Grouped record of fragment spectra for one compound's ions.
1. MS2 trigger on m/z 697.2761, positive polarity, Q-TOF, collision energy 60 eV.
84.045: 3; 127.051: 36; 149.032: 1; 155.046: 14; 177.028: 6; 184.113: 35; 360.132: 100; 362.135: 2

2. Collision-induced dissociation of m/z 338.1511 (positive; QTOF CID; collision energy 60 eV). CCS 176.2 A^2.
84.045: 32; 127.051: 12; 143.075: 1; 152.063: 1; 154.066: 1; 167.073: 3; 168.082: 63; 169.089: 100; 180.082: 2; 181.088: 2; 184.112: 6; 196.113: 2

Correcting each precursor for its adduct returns 337.1434 from 697.2761 as [2M+Na]+, 337.1438 from 338.1511 as [M+H]+.
1. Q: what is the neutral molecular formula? C19H19N3O3
2. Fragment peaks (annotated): from the [2M+Na]+ precursor, 360.132 C19H19N3NaO3+; 184.113 C13H14N+; 177.028 C6H6N2NaO3+; 155.046 C9H8NaO+; 127.051 C5H7N2O2+
3. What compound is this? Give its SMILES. CN(C(=O)CN1CCC(=O)NC1=O)c1ccccc1-c1ccccc1
